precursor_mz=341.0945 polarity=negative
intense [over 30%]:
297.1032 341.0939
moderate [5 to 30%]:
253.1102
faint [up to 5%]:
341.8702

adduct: [M-H]-
candidate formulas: C18H15FN2O4 (+0.6 ppm), C18H21ClF2S (-0.8 ppm), C14H11FN8O2 (+8.4 ppm); 90 CHNOPSFCl formulas within 10 ppm
formula: C18H15FN2O4
fragments: 297.1032 C17H14FN2O2-
groups: carboxylic acid, amide, lactam, benzene ring, aryl fluoride
smiles: O=C(O)c1cccc(C(=O)NC2CCN(c3ccccc3F)C2=O)c1
instrument: Bruker timsTOF Pro 2
collision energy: 20 eV
ccs: 189.0
